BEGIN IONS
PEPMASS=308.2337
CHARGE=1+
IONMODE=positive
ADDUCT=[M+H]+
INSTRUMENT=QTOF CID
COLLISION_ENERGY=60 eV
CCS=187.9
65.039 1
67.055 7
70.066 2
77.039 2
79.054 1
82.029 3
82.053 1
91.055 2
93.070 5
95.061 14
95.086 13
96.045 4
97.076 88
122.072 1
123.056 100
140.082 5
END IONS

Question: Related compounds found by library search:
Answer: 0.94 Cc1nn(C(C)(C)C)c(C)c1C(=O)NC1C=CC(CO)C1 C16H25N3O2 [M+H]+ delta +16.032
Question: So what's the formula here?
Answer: C17H29N3O2
Question: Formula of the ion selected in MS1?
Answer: C17H30N3O2+
Question: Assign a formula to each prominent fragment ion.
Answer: 123.056 C6H7N2O+; 97.076 C5H9N2+; 95.061 C5H7N2+
Question: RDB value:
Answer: 5
Question: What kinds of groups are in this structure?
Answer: amide, alcohol, pyrazole
Question: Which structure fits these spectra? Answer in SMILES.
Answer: Cc1nn(C(C)(C)C)c(C)c1C(=O)NC1CCC(CO)CC1
